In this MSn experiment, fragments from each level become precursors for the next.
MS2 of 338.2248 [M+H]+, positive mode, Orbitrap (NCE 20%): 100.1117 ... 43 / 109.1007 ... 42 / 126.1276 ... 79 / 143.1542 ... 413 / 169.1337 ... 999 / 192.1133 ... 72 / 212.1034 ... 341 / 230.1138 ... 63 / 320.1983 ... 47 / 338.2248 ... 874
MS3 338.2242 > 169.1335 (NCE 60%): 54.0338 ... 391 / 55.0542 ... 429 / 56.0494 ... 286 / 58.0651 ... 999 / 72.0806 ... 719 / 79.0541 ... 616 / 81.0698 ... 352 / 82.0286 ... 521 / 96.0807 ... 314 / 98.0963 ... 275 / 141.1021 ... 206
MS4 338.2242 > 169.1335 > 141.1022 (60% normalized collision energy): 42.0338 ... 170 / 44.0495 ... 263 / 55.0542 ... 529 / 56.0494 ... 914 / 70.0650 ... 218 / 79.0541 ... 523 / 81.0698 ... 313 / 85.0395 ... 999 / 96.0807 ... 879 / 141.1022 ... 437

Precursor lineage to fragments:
C18H29FN3O2+ -(C9H12FNO)-> C9H17N2O+ -(C2H4)-> C7H13N2O+
1. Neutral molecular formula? C18H28FN3O2
2. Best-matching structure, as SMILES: CCN1CCCCC1CNC(=O)NCC(CO)c1ccc(F)cc1
3. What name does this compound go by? 3-[(1-ethylpiperidin-2-yl)methyl]-1-[2-(4-fluorophenyl)-3-hydroxypropyl]urea
